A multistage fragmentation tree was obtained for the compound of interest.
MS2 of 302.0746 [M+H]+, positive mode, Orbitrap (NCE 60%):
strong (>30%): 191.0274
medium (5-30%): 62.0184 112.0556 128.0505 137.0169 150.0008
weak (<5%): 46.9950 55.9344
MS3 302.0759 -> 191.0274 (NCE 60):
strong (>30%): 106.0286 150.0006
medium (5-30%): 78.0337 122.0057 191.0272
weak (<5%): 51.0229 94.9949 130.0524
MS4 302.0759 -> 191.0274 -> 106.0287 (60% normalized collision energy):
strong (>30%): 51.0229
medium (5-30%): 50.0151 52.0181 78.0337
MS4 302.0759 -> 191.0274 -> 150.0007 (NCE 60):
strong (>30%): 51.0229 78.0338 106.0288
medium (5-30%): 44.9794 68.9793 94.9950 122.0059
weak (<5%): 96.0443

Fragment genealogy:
C15H13FN3OS+ -(C6H6FN)-> C9H7N2OS+ -(C3H3NS)-> C6H4NO+
C15H13FN3OS+ -(C6H6FN)-> C9H7N2OS+ -(C2H3N)-> C7H4NOS+
{"formula": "C15H12FN3OS", "smiles": "Cc1nc2cc(NC(=O)c3ncc(F)cc3C)ccc2s1"}
